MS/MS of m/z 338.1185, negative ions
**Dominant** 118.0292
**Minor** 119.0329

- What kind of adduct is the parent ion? [M-H]-
- Formula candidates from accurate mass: C15H27ClFNS2 (+0.1 ppm), C15H21N3O4S (+1.5 ppm), C17H23Cl2N3 (-3.3 ppm), C15H18FN3O5 (+8.0 ppm), C11H23ClN5O3P (+9.1 ppm); 59 CHNOPSFCl formulas within 10 ppm
- Which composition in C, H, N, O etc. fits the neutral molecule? C15H21N3O4S
- Deduced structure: CNS(=O)(=O)C1CCN(CC(O)COc2ccccc2C#N)C1
- Instrument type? Bruker timsTOF Pro 2
- Which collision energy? 20 eV
- Collision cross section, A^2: 175.9
